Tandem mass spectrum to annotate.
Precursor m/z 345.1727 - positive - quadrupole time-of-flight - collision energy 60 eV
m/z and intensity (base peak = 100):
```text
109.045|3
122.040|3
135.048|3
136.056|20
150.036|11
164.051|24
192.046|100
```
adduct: [M+H]+
formula: C18H21FN4O2
smiles: Cc1nccn1CC(C)CNC(=O)c1cc2c(cc1F)NC(=O)CC2
